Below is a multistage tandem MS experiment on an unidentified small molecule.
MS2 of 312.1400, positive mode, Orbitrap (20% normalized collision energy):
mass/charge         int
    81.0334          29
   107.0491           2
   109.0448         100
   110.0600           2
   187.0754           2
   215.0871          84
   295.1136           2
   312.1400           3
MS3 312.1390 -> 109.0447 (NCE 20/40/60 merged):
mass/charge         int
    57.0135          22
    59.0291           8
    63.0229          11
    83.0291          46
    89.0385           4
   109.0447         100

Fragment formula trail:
C19H19FNO2+ -(C12H13NO2)-> C7H6F+
1. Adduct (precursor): [M+H]+
2. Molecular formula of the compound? C19H18FNO2
3. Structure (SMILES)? Fc1ccc(COc2ccccc2CNCc2ccco2)cc1
